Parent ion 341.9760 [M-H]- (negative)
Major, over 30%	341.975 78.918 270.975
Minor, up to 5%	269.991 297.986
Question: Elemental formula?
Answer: C16H10BrNO3
Question: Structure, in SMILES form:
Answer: c1cc(-c2ccc(Br)cc2)ccc1C1=C(O)C(=O)NC1=O
Question: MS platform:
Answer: Orbitrap ID-X
Question: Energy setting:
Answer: NCE 20/45/60 merged
